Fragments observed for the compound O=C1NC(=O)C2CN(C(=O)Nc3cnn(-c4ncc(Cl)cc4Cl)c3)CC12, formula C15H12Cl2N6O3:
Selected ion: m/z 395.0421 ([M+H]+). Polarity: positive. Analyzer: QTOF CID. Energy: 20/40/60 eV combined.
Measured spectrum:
0-5%: 96.045, 109.979, 112.040, 141.066, 184.980, 192.007, 193.005, 198.983, 199.979, 226.985. 5-30%: 145.956, 167.046, 172.967. 30-100%: 227.973, 254.984, 395.043.
Collision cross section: 193.8
